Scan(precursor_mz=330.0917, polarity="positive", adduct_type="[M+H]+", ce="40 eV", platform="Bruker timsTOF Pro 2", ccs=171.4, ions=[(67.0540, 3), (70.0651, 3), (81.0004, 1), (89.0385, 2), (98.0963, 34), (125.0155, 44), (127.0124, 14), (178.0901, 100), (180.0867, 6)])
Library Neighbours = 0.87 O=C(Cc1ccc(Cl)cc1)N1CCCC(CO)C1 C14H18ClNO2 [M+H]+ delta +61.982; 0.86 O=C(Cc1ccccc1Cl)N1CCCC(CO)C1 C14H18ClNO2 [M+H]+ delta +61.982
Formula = C15H20ClNO3S
Diagnostic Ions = 125.0155 = chlorobenzyl
Groups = amide, sulfone, benzene ring, aryl chloride
Smiles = c1ccc(Cl)cc1CC(=O)N(C)C1CCCC1S(C)(=O)=O
